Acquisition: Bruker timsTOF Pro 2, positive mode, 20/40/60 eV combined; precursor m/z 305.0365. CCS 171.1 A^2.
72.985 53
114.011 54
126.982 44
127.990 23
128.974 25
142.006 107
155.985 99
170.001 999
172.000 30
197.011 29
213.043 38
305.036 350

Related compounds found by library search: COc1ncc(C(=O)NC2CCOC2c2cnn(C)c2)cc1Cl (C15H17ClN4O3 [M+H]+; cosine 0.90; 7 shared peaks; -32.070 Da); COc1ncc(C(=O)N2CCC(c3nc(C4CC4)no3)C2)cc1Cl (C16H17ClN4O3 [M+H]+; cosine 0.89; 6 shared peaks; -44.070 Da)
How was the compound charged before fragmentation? [M+H]+
Formula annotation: C11H13ClN2O4S
Annotated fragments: 213.043 C9H10ClN2O2+, 170.001 C7H5ClNO2+, 155.985 C6H3ClNO2+, 142.006 C6H5ClNO+, 114.011 C5H5ClN+
Write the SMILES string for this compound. COc1ncc(C(=O)NC2CCS(=O)(=O)C2)cc1Cl
Compound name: 5-chloro-N-(1,1-dioxo-1lambda6-thiolan-3-yl)-6-methoxypyridine-3-carboxamide
